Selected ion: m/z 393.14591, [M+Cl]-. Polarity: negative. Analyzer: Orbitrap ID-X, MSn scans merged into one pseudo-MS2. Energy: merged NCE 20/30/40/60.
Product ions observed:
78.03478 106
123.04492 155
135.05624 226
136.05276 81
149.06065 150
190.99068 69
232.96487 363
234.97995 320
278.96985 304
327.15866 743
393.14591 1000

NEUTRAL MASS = 358.1780
FORMULA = C21H26O5
RDBE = 9
CLASS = Hydroxysteroids
SMILES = CC12C=CC(=O)C=C1CCC1C2C(=O)CC2(C)C1CCC2(O)C(=O)CO
NAME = prednisone
